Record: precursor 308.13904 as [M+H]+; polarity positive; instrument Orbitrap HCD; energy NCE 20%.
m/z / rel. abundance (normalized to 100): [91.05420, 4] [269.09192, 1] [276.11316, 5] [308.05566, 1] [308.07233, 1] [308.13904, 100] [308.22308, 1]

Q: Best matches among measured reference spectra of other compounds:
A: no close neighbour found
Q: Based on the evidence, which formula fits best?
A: C18H17N3O2
Q: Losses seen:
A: CH4O (methanol) to 276.11316
Q: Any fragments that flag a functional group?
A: 91.05420 = benzyl/tropylium
Q: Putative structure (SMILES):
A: COC(=O)c1cnc2nc(C)ccc2c1NCc1ccccc1
